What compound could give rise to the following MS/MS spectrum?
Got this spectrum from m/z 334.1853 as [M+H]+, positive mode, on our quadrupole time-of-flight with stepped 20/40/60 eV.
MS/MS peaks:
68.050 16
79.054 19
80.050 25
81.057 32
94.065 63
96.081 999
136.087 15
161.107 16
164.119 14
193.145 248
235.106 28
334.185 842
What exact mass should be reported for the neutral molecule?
333.1776
What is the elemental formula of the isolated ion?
C14H23F3N5O+
Fragment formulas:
96.081 C6H10N+, 94.065 C6H8N+
Give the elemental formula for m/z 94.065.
C6H8N+
The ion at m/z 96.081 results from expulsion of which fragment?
C8H13F3N4O
What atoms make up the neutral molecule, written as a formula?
C14H22F3N5O
What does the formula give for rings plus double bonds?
5
Substructure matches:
amide; tertiary amine; piperidine; trifluoromethyl
Predicted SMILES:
CCn1cnnc1C1CCN(CC(=O)N(C)CC(F)(F)F)CC1
Putative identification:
2-[4-(4-ethyl-4H-1,2,4-triazol-3-yl)piperidin-1-yl]-N-methyl-N-(2,2,2-trifluoroethyl)acetamide
